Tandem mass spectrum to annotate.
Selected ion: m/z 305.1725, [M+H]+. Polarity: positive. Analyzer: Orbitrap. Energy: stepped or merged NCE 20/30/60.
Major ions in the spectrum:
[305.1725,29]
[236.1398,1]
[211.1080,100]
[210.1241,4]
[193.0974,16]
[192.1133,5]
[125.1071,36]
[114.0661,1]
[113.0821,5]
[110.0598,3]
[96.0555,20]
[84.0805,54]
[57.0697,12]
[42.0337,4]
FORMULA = C14H20N6O2
SMILES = Cc1nc(C(C)(C)C)[nH]c(=O)c1C(=O)NC(C)c1ncn[nH]1
